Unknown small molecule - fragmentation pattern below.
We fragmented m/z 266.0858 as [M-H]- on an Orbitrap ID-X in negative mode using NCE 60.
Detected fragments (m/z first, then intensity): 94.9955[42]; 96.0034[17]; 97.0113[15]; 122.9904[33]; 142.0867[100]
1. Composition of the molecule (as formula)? C13H17NO3S
2. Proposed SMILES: O=C(O)CC1CCN(C(=O)Cc2cccs2)CC1
